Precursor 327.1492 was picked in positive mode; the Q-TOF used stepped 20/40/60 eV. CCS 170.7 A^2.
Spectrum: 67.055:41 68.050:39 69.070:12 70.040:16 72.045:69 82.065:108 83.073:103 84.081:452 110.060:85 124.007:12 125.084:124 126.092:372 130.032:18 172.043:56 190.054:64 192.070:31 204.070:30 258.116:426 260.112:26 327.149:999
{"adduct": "[M+H]+", "fragments": "258.116 C12H20NO3S+, 126.092 C7H12NO+, 84.081 C5H10N+, 83.073 C5H9N+, 82.065 C5H8N+", "diagnostic_ions": "84.081 = tetrahydropyridinium (piperidine type)", "formula": "C14H22N4O3S", "rdbe": "6", "smiles": "O=C(CS(=O)(=O)C1CCCC1)N1CCCC(n2cncn2)C1"}
